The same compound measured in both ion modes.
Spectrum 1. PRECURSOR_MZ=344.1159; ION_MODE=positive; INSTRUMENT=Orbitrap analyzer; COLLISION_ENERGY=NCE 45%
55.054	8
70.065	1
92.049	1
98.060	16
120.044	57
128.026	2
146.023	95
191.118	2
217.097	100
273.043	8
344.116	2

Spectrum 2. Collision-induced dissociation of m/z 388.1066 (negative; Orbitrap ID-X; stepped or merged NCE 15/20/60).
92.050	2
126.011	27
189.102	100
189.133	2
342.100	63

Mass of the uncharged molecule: 343.1086 from 344.1159 as [M+H]+; 343.1084 from 388.1066 as [M+HCOO]-.
FORMULA	C18H18ClN3O2
FRAGMENTS	from the [M+H]+ precursor, 217.097 C12H13N2O2+; 146.023 C8H4NO2+; 120.044 C7H6NO+; 98.060 C5H8NO+; 55.054 C4H7+
SMILES	c1(NC(=O)Nc2ccc(C(=O)N3CCCC3)cc2)cccc(Cl)c1
